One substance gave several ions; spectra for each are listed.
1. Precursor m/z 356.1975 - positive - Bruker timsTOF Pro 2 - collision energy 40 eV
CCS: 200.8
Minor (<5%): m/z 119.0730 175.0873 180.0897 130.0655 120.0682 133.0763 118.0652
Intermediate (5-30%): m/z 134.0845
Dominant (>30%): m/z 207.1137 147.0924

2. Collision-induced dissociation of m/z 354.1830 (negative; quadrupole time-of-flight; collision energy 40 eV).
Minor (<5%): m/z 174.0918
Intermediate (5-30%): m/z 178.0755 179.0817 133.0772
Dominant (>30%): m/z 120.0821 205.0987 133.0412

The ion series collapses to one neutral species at 355.1902 from 356.1975 as [M+H]+, 355.1903 from 354.1830 as [M-H]-.
Formula: C20H25N3O3
Fragments: from the [M+H]+ precursor, 207.1137 C11H15N2O2+, 175.0873 C10H11N2O+, 147.0924 C9H11N2+, 134.0845 C8H10N2+, 119.0730 C8H9N+
Smiles: COCC(=O)Nc1ccc(NC(C)C(=O)Nc2cc(C)ccc2C)cc1
